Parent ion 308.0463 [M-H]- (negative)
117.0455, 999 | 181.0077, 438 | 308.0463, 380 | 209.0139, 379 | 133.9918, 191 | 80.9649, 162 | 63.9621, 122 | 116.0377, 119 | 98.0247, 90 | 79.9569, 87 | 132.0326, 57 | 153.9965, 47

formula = C11H11N5O4S
precursor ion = C11H10N5O4S-
fragments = 209.0139 C7H5N4O2S-; 153.9965 C6H4NO2S-; 133.9918 C3H4NO3S-; 98.0247 C4H4NO2-; 79.9569 O3S-; 63.9621 O2S-
groups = carboxylic acid; sulfonamide; benzene ring
smiles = S(=O)(=O)(NC1(C(=O)O)CC1)c1ccc(-n2cnnn2)cc1
instrument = Orbitrap ID-X
collision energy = NCE 20/30/60 merged
